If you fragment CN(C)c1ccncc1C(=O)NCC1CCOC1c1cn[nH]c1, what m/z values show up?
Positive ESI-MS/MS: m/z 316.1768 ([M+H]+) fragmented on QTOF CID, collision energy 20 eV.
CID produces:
126.092, 21; 149.072, 822 (C8H9N2O+); 151.087, 37 (C8H11N2O+); 154.087, 43; 166.098, 143 (C8H12N3O+); 178.098, 219 (C9H12N3O+); 316.177, 999 (C16H22N5O2+)
Collision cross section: 173.6
